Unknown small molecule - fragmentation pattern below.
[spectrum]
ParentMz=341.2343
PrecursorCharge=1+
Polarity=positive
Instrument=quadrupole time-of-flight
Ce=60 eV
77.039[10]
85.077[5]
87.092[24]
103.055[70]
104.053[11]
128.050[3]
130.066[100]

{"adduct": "[M+H]+", "neutral_mass": "340.2263", "precursor_ion": "C20H29N4O+", "fragments": "130.066 C9H8N+; 103.055 C8H7+; 87.092 C4H11N2+; 85.077 C4H9N2+; 77.039 C6H5+", "diagnostic_ions": "77.039 = phenyl", "formula": "C20H28N4O", "rdbe": "9", "groups": "tertiary amine; nitrile; urea; benzene ring; piperazine", "name": "4-[1-(3-cyanophenyl)ethyl]-N-cyclohexylpiperazine-1-carboxamide", "smiles": "CC(c1cccc(C#N)c1)N1CCN(C(=O)NC2CCCCC2)CC1"}
